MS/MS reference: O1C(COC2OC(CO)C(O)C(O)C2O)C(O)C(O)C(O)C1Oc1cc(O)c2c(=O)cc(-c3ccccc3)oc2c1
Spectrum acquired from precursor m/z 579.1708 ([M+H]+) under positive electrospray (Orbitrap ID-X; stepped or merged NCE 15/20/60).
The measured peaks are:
peak_mz | abundance % | Ion
----- | ----- | -----
255.065 | 100 | C15H11O4+
417.118 | 42 | C21H21O9+
579.170 | 3 | C27H31O14+
